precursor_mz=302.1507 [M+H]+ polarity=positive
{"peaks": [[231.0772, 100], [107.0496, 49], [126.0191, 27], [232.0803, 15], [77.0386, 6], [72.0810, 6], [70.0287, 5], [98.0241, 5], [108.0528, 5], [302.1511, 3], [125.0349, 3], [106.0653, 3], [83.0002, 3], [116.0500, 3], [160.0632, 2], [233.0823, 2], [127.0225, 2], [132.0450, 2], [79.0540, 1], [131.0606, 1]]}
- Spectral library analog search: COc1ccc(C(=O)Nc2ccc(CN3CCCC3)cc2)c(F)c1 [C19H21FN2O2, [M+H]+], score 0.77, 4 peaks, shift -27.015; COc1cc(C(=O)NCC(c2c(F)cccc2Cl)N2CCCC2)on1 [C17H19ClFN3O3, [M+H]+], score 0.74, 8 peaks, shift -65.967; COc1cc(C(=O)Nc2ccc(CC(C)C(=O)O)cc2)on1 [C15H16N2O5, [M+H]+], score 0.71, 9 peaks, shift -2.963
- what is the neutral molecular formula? C16H19N3O3
- Fragmentation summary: 231.0772 C12H11N2O3+, 126.0191 C5H4NO3+, 125.0349 C5H5N2O2+, 98.0241 C4H4NO2+, 77.0386 C6H5+, 72.0810 C4H10N+, 70.0287 C3H4NO+
- Which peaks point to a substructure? 77.0386 = phenyl
- Structure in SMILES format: COc1cc(C(=O)Nc2ccc(CN3CCCC3)cc2)on1
- MS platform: Bruker timsTOF Pro 2
- Energy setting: 20/40/60 eV combined
- CCS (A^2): 181.7
